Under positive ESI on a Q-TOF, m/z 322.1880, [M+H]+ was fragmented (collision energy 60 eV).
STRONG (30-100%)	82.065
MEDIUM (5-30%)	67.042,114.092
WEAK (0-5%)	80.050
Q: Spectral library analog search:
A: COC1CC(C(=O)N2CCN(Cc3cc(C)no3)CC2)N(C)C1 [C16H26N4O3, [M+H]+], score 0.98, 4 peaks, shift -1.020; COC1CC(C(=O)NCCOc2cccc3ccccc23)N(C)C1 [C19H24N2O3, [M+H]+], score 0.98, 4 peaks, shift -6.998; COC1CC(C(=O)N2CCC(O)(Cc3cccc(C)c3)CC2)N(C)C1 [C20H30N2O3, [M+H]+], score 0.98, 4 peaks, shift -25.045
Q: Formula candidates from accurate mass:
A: C15H23N5O3 (+2.0 ppm), C9H24N9O2P (+5.2 ppm), C10H23F4N5O2 (+6.0 ppm), C14H27NO7 (+6.1 ppm); 16 CHNOPSFCl formulas within 10 ppm
Q: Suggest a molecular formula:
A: C15H23N5O3
Q: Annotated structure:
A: COC1CC(C(=O)N2CCN(c3cnn(C)c3)C(=O)C2)N(C)C1
